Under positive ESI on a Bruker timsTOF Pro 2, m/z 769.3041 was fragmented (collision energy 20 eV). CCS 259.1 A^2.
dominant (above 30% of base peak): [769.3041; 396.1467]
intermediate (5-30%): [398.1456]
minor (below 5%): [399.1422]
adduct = [2M+Na]+
formula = C18H23N5O2S
fragments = 396.1467 C18H23N5NaO2S+
rdbe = 10
